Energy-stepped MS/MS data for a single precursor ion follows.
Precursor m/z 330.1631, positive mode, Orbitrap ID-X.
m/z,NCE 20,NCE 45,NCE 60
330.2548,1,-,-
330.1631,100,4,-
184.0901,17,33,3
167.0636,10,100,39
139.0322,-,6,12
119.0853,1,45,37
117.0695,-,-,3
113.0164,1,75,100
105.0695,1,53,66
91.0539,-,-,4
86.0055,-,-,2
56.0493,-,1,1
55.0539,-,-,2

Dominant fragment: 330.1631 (C18H24N3OS+) at low energy, 113.0164 (C4H5N2S+) at high energy.
Fragmented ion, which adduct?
[M+H]+
Which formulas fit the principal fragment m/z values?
184.0901 C8H14N3S+, 167.0636 C8H11N2S+, 139.0322 C6H7N2S+, 119.0853 C9H11+, 113.0164 C4H5N2S+, 105.0695 C8H9+
Suggest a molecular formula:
C18H23N3OS
Structure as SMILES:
Cc1ccccc1CCC(=O)NC1CCN(c2nccs2)CC1
